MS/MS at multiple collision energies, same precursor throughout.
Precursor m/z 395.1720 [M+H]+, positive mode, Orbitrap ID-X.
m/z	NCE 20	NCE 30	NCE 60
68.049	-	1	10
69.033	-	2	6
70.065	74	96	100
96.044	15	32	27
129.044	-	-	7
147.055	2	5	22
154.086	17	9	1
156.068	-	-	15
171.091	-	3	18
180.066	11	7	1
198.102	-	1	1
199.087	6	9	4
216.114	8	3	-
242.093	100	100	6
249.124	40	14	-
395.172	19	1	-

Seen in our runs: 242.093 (C13H12N3O2+) tops the low-energy scan, 70.065 (C4H8N+) tops the high-energy scan.
1. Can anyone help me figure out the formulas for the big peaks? 249.124 C13H17N2O3+, 242.093 C13H12N3O2+, 180.066 C9H10NO3+, 171.091 C11H11N2+, 156.068 C10H8N2+, 154.086 C8H12NO2+, 147.055 C8H7N2O+, 96.044 C5H6NO+
2. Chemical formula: C21H22N4O4
3. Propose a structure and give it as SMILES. COc1cccc(NC(=O)N2CCC(Oc3cnc4ccccc4n3)C2)c1OC
